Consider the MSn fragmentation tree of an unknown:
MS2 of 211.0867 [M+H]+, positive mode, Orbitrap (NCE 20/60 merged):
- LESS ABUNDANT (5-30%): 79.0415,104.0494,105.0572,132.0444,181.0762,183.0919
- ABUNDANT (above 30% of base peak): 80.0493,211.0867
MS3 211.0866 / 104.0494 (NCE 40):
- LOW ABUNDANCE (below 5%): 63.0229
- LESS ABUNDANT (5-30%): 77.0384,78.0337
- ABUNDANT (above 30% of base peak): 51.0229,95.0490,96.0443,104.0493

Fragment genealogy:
C13H11N2O+, minus C6H5NO gives C7H6N+
Q: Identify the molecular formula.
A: C13H10N2O
Q: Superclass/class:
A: Organooxygen compounds / Carbonyl compounds
Q: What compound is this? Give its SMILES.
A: c1ccncc1C=CC(=O)c1ccncc1
